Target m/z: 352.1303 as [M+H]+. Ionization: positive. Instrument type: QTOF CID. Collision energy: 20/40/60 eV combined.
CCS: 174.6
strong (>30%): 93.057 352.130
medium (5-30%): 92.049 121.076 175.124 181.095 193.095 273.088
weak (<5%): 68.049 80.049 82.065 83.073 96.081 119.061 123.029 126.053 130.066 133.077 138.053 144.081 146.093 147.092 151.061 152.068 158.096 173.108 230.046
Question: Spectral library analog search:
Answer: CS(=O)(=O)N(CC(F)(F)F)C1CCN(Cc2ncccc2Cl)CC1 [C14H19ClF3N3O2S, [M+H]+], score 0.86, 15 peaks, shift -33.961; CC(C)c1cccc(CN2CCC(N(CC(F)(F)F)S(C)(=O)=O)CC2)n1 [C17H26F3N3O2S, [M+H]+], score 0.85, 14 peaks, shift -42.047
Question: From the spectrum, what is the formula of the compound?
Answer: C14H20F3N3O2S
Question: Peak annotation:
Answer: 273.088 C9H16F3N2O2S+, 193.095 C8H12F3N2+, 181.095 C7H12F3N2+, 175.124 C11H15N2+, 126.053 C4H7F3N+, 121.076 C7H9N2+, 93.057 C6H7N+, 92.049 C6H6N+
Question: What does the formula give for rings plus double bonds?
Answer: 5
Question: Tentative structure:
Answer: CS(=O)(=O)N(CC(F)(F)F)C1CCN(Cc2ccccn2)CC1
